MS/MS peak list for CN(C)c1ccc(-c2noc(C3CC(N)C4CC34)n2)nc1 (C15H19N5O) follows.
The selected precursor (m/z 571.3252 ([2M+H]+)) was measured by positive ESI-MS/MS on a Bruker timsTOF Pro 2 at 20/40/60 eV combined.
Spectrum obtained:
   mass/charge            int
       121.076             11
       148.088              4
       163.098             97
       189.078              4
       269.140              6
       286.166            100
